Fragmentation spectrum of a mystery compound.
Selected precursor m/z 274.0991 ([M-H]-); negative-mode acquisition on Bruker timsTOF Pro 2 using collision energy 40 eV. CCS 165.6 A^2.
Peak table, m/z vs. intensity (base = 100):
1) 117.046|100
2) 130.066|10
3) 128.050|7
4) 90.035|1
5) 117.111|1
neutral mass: 275.1059
precursor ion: C17H12N3O-
fragments: 130.066 C9H8N-, 128.050 C9H6N-, 117.046 C7H5N2-
formula: C17H13N3O
rdbe: 13
groups: amide, nitrile, benzene ring, indole
name: N-(4-cyanophenyl)-2-(1H-indol-3-yl)acetamide
smiles: N#Cc1ccc(NC(=O)Cc2c[nH]c3ccccc23)cc1
